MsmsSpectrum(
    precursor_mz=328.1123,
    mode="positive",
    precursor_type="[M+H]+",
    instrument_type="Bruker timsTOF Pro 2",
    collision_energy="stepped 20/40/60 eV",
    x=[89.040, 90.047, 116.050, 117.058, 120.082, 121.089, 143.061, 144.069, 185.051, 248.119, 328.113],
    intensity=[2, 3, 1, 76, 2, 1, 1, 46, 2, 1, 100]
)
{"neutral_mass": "327.1041", "precursor_ion": "C17H18N3O2S+", "fragments": "144.069 C9H8N2+", "formula": "C17H17N3O2S", "smiles": "CN(C)c1cccc(S(=O)(=O)Nc2ccc3ncccc3c2)c1"}
